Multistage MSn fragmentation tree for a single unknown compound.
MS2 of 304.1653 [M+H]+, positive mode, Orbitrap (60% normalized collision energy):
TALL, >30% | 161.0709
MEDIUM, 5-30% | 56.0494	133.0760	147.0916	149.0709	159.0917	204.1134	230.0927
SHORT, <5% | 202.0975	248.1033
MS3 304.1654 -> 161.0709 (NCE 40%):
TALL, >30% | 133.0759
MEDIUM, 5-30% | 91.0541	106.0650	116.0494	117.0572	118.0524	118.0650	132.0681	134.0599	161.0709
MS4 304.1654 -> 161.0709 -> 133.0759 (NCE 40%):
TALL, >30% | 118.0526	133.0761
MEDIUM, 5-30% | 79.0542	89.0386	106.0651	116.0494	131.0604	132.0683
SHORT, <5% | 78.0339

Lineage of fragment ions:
C16H22N3O3+ -(C7H13NO2)-> C9H9N2O+ -(CO)-> C8H9N2+
Question: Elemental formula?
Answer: C16H21N3O3
Question: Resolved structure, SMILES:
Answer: CC(C)(C)OC(=O)N1CCC2(CC1)C(=O)Nc1ncccc12
